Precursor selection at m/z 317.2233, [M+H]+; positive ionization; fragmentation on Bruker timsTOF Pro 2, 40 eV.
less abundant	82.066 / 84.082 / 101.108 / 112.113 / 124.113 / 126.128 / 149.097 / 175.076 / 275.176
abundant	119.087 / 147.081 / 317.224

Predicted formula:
C19H28N2O2
In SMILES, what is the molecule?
Cc1cc2c(cc1C)OC(C(=O)NCC1CCN(C(C)C)C1)C2
